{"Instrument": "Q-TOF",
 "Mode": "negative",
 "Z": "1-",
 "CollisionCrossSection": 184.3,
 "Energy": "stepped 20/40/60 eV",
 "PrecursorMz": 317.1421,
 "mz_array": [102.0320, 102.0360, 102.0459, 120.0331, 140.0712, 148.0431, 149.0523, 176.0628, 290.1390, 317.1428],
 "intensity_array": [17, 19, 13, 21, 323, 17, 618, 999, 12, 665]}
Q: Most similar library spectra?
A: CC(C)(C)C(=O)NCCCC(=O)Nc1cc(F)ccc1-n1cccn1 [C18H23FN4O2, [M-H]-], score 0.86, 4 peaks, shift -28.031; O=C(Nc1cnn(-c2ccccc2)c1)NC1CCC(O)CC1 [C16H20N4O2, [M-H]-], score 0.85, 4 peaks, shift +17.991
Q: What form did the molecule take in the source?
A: [M-H]-
Q: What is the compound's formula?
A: C16H19FN4O2
Q: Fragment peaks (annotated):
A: 176.0628 C9H7FN3-; 140.0712 C7H10NO2-
Q: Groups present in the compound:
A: alcohol; urea; benzene ring; pyrazole; aryl fluoride
Q: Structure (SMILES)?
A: O=C(Nc1cnn(-c2ccccc2F)c1)NC1CCC(O)CC1
